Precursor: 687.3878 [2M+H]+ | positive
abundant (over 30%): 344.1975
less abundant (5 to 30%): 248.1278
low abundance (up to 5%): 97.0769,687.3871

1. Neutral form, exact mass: 343.1896
2. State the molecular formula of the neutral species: C19H25N3O3
3. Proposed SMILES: COc1ccc(CC(=O)N2CCOCC2c2c(C)n[nH]c2C)c(C)c1
4. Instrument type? Bruker timsTOF Pro 2
5. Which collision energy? 20 eV
6. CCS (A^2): 252.2
